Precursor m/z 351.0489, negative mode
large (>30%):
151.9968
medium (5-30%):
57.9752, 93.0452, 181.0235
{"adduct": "[M+Cl]-", "candidate_formulas": "C15H13FN4OS (+0.3 ppm), C12H20ClF2O3P (-3.7 ppm), C10H8F4N8 (-4.1 ppm); 31 CHNOPSFCl formulas within 5 ppm", "formula": "C15H13FN4OS", "fragments": "181.0235 C8H6FN2S-, 151.9968 C7H3FNS-, 93.0452 C5H5N2-", "smiles": "CN(CC(=O)Nc1cccnc1)c1nc2c(F)cccc2s1", "instrument": "Orbitrap ID-X", "collision_energy": "NCE 60"}
